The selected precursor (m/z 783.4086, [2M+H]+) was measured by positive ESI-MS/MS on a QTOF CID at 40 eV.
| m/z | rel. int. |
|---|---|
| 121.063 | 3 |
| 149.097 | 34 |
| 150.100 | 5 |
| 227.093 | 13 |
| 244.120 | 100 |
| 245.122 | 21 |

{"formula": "C22H25N5O2", "smiles": "COc1ccccc1C(C)(C)NCc1nnc2n(C)c(=O)c3cc(C)ccc3n12", "name": "1-({[2-(2-methoxyphenyl)propan-2-yl]amino}methyl)-4,7-dimethyl-4H,5H-[1,2,4]triazolo[4,3-a]quinazolin-5-one"}
